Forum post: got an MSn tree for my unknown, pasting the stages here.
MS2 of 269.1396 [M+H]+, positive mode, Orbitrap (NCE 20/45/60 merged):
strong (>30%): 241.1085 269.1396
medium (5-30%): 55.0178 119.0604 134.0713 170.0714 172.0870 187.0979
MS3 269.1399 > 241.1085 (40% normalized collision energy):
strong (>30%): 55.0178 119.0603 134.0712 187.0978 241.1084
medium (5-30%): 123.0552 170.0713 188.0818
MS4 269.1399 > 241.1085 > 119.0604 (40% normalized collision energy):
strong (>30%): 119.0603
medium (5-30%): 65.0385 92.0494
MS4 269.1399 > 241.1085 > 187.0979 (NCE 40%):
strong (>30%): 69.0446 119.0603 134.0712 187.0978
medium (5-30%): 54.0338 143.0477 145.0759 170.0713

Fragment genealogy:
C15H17N4O+ -(C2H4)-> C13H13N4O+ -(C6H6N2O)-> C7H7N2+
C15H17N4O+ -(C2H4)-> C13H13N4O+ -(C3H2O)-> C10H11N4+
{"formula": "C15H16N4O", "smiles": "c1ccc2c(c1)ncn2CCc1noc(C2CCC2)n1"}
